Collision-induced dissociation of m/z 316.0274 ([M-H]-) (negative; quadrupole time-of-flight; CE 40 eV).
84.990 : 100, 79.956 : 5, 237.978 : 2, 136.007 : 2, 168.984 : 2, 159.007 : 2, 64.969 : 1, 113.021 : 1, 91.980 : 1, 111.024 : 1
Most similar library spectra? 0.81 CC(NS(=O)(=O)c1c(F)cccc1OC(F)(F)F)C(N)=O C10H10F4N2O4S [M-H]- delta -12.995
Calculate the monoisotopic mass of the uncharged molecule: 317.0345
What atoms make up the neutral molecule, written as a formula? C10H11F4NO4S
Formula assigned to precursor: C10H10F4NO4S-
Structure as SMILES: CC(O)CNS(=O)(=O)c1c(F)cccc1OC(F)(F)F
